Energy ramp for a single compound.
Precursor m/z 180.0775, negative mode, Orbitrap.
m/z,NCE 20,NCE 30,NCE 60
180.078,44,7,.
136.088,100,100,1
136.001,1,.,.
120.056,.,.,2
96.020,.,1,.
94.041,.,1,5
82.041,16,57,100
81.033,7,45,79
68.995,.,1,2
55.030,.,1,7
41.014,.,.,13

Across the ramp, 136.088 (C7H10N3-) is the base peak at the low end and 82.041 (C3H4N3-) at the high end.
Adduct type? [M-H]-
Deduce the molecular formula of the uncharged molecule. C8H11N3O2
Any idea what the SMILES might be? C1Cc2nncn2CCC1C(=O)O
